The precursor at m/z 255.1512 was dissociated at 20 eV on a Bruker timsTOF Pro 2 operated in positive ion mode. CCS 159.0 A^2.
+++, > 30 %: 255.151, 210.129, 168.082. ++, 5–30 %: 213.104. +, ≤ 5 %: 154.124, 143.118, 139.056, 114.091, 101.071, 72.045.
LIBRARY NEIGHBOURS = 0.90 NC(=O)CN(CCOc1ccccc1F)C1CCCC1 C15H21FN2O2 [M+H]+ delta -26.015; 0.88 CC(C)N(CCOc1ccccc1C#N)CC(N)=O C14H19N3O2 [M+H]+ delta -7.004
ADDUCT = [M+H]+
FORMULA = C13H19FN2O2
FRAGMENTS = 213.104 C10H14FN2O2+; 210.129 C12H17FNO+; 168.082 C9H11FNO+
NEUTRAL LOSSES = C3H6 (propene) to 213.104; CH3NO (formamide (or NH3 + CO)) to 210.129
GROUPS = amide, tertiary amine, benzene ring, aryl fluoride
SMILES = CC(C)N(CCOc1ccc(F)cc1)CC(N)=O
